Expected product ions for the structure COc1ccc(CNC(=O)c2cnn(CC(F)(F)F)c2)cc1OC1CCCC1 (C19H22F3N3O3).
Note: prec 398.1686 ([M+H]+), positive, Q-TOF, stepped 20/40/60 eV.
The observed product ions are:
81.068[0.06]; 95.045[0.02]; 122.037[0.24]; 137.060[1.00]; 177.028[0.14]; 205.119[0.17]; 205.123[0.57]; 206.116[0.02]
CCS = 208.0
